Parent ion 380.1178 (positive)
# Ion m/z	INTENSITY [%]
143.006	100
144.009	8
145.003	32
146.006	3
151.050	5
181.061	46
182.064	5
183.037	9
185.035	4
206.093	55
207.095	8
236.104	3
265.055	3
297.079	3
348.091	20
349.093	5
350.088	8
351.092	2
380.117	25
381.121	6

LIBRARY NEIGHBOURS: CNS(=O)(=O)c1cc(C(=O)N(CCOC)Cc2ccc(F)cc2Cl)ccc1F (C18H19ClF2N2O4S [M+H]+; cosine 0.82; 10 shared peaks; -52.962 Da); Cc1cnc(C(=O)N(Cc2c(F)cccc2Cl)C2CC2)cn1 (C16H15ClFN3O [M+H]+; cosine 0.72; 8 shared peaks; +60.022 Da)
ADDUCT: [M+H]+
FORMULA: C18H19ClFN3O3
FRAGMENTS: 206.093 C10H12N3O2+; 181.061 C8H9N2O3+; 143.006 C7H5ClF+
RDBE: 10
SMILES: c1(C(=O)N(Cc2c(F)cccc2Cl)C2CC2)ccc(=O)n(CCOC)n1
INSTRUMENT: Bruker timsTOF Pro 2
COLLISION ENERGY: 20 eV
CCS: 184.6
